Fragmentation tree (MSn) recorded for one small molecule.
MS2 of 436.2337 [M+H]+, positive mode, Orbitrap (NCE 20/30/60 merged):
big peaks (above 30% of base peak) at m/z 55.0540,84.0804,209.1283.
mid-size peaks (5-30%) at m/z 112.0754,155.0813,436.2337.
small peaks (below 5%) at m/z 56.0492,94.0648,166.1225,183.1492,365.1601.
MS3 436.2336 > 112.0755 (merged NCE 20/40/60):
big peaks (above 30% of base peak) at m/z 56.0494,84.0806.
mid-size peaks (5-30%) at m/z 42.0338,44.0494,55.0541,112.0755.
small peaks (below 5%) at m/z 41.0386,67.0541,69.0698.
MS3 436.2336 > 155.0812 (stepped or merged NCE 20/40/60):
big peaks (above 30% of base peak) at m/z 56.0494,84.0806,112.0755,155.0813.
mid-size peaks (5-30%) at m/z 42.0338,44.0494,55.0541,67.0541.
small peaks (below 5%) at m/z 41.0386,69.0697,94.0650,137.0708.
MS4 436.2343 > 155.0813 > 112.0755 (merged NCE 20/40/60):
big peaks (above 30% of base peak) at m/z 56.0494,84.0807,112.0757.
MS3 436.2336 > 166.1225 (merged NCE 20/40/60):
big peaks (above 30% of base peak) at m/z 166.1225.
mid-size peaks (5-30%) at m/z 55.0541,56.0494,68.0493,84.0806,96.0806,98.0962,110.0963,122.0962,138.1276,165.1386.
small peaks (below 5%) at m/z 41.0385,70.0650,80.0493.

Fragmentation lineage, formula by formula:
C24H30N5O3+ -(C18H20N4O2)-> C6H10NO+
C24H30N5O3+ -(C17H19N3O)-> C7H11N2O2+ -(CHNO)-> C6H10NO+
C24H30N5O3+ -(C14H14N4O2)-> C10H16NO+
1. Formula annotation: C24H29N5O3
2. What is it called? N3-(CYCLOPROPYLMETHYL)-N1-{4-[(PHENYLCARBAMOYL)AMINO]PHENYL}PIPERIDINE-1,3-DICARBOXAMIDE
3. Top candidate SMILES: O=C(Nc1ccccc1)Nc1ccc(NC(=O)N2CCCC(C(=O)NCC3CC3)C2)cc1
